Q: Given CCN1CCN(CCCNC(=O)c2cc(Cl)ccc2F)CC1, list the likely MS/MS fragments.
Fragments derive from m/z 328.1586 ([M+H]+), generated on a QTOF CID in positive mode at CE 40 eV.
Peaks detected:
S (30-100%):
156.986 214.044
M (5-30%):
186.012
Collision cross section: 177.2
